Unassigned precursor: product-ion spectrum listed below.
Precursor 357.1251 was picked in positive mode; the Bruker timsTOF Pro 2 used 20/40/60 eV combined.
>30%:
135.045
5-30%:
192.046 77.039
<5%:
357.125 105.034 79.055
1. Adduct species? [M+H]+
2. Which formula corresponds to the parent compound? C19H17FN2O4
3. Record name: N-[(1,3-dioxaindan-5-yl)methyl]-7-fluoro-N-methyl-2-oxo-1,2,3,4-tetrahydroquinoline-6-carboxamide
4. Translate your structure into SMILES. CN(Cc1ccc2c(c1)OCO2)C(=O)c1cc2c(cc1F)NC(=O)CC2
